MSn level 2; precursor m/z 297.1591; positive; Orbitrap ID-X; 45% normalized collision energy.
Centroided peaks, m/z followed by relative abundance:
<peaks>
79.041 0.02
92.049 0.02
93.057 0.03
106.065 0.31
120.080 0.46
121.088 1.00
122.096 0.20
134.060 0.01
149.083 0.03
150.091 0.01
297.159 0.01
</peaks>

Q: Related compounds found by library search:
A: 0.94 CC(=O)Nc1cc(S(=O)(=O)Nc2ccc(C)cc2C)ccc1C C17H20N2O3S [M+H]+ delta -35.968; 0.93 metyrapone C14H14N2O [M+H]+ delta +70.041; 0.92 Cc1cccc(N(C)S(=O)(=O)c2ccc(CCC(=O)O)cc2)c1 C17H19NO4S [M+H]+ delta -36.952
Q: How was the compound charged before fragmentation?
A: [M+H]+
Q: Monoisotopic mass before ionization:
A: 296.1525
Q: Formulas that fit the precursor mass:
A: C18H20N2O2 (-2.2 ppm), C11H20N8S (-4.5 ppm), C11H25FN4S2 (+4.6 ppm); 11 CHNOPSFCl formulas within 5 ppm
Q: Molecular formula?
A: C18H20N2O2
Q: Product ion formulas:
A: 149.083 C9H11NO+, 122.096 C8H12N+, 121.088 C8H11N+, 120.080 C8H10N+, 106.065 C7H8N+, 93.057 C6H7N+
Q: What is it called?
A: 1-(5-methoxy-2,3-dihydro-1H-indol-1-yl)-2-methyl-2-(pyridin-3-yl)propan-1-one
Q: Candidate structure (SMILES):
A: COc1ccc2c(c1)CCN2C(=O)C(C)(C)c1cccnc1
